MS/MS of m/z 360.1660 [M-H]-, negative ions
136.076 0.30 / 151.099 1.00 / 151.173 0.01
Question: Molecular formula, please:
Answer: C15H22F3N5O2
Question: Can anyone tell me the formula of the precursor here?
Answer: C15H21F3N5O2-
Question: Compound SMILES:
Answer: Cc1cc(NC(=O)NC(CC2CCCO2)C(F)(F)F)c(N(C)C)nn1
Question: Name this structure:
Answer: 1-[3-(dimethylamino)-6-methylpyridazin-4-yl]-3-[1,1,1-trifluoro-3-(oxolan-2-yl)propan-2-yl]urea
Question: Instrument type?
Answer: Bruker timsTOF Pro 2
Question: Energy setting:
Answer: 40 eV
Question: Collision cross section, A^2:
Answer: 183.0
